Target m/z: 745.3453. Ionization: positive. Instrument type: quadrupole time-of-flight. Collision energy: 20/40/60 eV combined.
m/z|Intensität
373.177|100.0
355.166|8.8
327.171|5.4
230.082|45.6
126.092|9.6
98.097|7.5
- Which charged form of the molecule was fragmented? [2M+H]+
- Neutral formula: C20H24N2O5
- Assign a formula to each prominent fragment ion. 373.177 C20H25N2O5+; 355.166 C20H23N2O4+; 327.171 C19H23N2O3+; 230.082 C13H12NO3+; 126.092 C7H12NO+; 98.097 C6H12N+
- SMILES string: CCCCN1C(=O)c2ccc(C(=O)N3CC(C(=O)O)CCC3C)cc2C1=O
